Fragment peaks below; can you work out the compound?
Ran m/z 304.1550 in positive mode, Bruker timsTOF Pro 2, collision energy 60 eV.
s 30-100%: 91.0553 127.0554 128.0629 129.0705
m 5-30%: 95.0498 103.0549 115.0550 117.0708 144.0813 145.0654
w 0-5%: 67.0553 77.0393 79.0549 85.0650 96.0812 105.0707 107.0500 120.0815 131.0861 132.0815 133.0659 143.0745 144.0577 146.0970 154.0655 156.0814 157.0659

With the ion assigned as [M+H]+, the free molecule has mass 304.1550 - 1.0073 = 303.1477.
Filtering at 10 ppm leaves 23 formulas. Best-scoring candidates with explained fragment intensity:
C17H21NO4 +2.2 ppm, 100%
C18H17N5 -2.2 ppm, 89%
C15H18FN5O -6.0 ppm, 100%
C17H22ClN3 -8.3 ppm, 93%
Tie-break: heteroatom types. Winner C17H21NO4 (+2.2 ppm, RDBE 8); runner-up C15H18FN5O needs more element kinds.
Assign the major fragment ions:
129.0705 C10H9+, loss of C7H13NO4
128.0629 C10H8+, loss of C7H14NO4
127.0554 C10H7+, loss of C7H15NO4
95.0498 C6H7O+, loss of C11H15NO3
91.0553 C7H7+, loss of C10H15NO4; benzyl/tropylium
Proposed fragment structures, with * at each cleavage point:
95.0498 *C(=O)C1(*)CCCC1
91.0553 *C(*)c1ccccc1
Conclusion: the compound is O=C(O)C1CN(C(=O)C2(O)CCCC2)CC1c1ccccc1, formula C17H21NO4.
